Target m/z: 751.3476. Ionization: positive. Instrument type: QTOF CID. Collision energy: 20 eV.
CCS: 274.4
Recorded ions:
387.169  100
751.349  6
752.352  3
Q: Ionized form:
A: [2M+Na]+
Q: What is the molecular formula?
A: C22H24N2O3
Q: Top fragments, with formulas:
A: 387.169 C22H24N2NaO3+
